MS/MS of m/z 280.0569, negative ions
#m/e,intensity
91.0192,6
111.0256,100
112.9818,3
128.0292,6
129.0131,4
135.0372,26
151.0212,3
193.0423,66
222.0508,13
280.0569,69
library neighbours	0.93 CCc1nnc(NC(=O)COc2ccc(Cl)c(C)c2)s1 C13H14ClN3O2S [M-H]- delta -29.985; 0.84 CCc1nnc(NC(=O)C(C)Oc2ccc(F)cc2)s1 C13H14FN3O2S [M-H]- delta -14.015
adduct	[M-H]-
formula	C12H12FN3O2S
groups	amide; benzene ring; aryl fluoride
smiles	CCc1nnc(NC(=O)COc2ccc(F)cc2)s1
name	N-(5-ethyl-1,3,4-thiadiazol-2-yl)-2-(4-fluorophenoxy)acetamide
instrument	Bruker timsTOF Pro 2
collision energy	stepped 20/40/60 eV
ccs	165.2
